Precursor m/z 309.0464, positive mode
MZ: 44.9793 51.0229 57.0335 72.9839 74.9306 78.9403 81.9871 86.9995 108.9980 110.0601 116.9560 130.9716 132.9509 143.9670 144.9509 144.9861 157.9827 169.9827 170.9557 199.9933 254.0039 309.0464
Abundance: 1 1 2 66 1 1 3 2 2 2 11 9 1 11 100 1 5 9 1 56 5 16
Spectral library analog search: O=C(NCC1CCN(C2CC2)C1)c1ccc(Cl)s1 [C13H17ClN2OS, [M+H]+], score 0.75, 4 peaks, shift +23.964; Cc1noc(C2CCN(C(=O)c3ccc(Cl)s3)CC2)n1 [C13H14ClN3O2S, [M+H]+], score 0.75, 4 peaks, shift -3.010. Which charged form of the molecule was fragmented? [M+H]+. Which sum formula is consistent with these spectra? C14H13ClN2O2S. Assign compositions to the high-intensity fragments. 199.9933 C8H7ClNOS+, 144.9509 C5H2ClOS+, 143.9670 C5H3ClNS+. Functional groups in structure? amide, pyridine, thiophene, aryl chloride. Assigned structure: Cc1cc(OC2CN(C(=O)c3ccc(Cl)s3)C2)ccn1. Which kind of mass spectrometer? Orbitrap ID-X, MSn scans merged into one pseudo-MS2. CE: merged NCE 20/30/40/60.
